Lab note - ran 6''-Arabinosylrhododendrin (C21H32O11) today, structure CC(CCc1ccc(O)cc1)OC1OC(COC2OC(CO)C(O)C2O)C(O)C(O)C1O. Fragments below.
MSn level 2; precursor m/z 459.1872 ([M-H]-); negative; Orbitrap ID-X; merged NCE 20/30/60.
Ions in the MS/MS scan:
{"mzs": [459.186,327.143,165.092,161.046,113.024,101.024,99.008,95.014,89.024,85.029,83.014,73.029,71.014,59.013,57.034,55.019],
 "intensities": [35,100,54,4,5,13,3,2,3,12,5,7,18,28,3,7],
 "assignment": ["C21H31O11-","C16H23O7-","C10H13O2-","C6H9O5-","C5H5O3-","C4H5O3-","C4H3O3-","C5H3O2-","C3H5O3-","C4H5O2-","C4H3O2-","C3H5O2-","C3H3O2-","C2H3O2-","C3H5O-","C3H3O-"]}
